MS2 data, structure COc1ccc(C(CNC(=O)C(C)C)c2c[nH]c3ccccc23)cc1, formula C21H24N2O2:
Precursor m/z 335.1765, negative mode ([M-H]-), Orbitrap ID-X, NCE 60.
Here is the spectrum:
220.076 = 100 <C15H10NO->; 86.060 = 20 <C4H8NO->; 41.998 = 9 <CNO->
